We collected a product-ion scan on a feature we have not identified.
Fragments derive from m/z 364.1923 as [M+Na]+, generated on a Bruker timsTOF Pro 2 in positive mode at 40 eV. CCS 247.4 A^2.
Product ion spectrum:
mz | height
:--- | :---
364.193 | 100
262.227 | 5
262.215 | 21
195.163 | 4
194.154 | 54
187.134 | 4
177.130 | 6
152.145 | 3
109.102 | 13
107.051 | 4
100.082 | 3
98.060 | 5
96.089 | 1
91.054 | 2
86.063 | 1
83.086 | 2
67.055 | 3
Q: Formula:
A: C18H31NO3S
Q: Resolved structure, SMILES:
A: CS(=O)(=O)CC1(CC(=O)N2CCCC3(CCCCCC3)C2)CC1
